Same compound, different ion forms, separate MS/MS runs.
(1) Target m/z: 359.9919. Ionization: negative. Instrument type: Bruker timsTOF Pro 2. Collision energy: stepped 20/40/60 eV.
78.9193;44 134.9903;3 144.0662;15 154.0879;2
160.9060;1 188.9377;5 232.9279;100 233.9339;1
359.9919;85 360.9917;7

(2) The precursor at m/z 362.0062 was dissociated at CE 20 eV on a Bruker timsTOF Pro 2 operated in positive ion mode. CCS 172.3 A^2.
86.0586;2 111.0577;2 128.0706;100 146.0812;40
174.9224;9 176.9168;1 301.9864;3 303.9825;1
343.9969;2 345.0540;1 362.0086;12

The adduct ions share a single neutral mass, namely 360.9992 from 359.9919 as [M-H]-; 360.9989 from 362.0062 as [M+H]+.
1. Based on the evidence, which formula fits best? C13H16BrNO4S
2. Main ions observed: from the [M+H]+ precursor, 174.9224 C5H4BrS+, 146.0812 C6H12NO3+, 128.0706 C6H10NO2+
3. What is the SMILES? O=C(O)CC1CN(C(=O)CCc2cc(Br)cs2)CCO1
4. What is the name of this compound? 2-{4-[3-(4-bromothiophen-2-yl)propanoyl]morpholin-2-yl}acetic acid
